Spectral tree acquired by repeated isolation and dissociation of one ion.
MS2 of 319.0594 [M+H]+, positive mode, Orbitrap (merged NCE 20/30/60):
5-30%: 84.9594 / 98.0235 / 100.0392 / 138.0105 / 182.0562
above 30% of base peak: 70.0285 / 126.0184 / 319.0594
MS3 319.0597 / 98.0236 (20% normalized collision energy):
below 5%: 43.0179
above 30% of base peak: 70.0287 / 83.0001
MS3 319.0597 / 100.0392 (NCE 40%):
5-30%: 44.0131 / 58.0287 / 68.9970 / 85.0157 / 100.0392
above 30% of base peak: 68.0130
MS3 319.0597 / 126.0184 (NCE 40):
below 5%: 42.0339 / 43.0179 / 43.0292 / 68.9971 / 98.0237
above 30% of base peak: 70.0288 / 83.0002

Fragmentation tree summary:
C14H12ClN4O3+, minus C10H8ClN3O gives C4H4NO2+
C14H12ClN4O3+, minus C10H6ClN3O gives C4H6NO2+
C14H12ClN4O3+, minus C9H8ClN3 gives C5H4NO3+
formula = C14H11ClN4O3
smiles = COc1cc(C(=O)Nc2cnn(-c3ccccc3Cl)c2)on1
name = N-[1-(2-chlorophenyl)-1H-pyrazol-4-yl]-3-methoxy-1,2-oxazole-5-carboxamide
